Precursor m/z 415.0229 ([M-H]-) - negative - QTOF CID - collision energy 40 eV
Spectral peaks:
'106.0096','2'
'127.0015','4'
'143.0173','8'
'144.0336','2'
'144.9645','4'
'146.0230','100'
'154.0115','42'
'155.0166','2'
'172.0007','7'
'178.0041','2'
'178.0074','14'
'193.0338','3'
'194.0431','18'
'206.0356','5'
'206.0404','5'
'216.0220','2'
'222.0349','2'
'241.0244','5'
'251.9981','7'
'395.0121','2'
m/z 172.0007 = C7HF3NO-. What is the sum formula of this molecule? C18H13Cl2F3N2O2. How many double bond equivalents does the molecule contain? 11. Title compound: 1-(2,5-dichlorobenzoyl)-N-(2,3,4-trifluorophenyl)pyrrolidine-2-carboxamide. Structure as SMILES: c1cc(Cl)cc(C(=O)N2CCCC2C(=O)Nc2ccc(F)c(F)c2F)c1Cl.
